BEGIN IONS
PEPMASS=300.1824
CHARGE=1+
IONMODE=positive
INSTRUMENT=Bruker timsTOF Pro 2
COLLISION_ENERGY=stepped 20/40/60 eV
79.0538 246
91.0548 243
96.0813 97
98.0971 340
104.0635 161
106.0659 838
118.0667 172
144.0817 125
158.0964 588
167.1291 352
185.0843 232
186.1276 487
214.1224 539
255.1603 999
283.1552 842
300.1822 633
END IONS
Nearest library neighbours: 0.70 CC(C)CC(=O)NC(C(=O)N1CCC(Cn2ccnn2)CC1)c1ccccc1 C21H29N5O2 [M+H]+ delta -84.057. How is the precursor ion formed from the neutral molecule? [M+H]+. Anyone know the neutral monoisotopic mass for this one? 299.1746. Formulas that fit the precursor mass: C8H23ClFN9 (+0.8 ppm), C16H21N5O (+1.7 ppm), C16H29NS2 (+3.3 ppm), C10H23F2N5O3 (-5.9 ppm), C9H26N5O4P (+9.6 ppm); 17 CHNOPSFCl formulas within 10 ppm. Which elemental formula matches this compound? C16H21N5O. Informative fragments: 91.0548 = benzyl/tropylium. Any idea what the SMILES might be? NC(C(=O)N1CCC(Cn2ccnn2)CC1)c1ccccc1. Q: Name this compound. 2-amino-2-phenyl-1-{4-[(1H-1,2,3-triazol-1-yl)methyl]piperidin-1-yl}ethan-1-one.
